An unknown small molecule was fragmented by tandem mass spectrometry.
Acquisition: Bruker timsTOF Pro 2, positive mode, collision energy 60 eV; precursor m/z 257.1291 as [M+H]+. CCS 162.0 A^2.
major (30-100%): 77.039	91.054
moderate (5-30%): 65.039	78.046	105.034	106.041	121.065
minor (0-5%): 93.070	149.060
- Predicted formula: C15H16N2O2
- Which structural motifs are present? amide; methoxy; benzene ring; pyridine
- Suggested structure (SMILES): COc1cc(C(=O)NCc2ccccn2)ccc1C
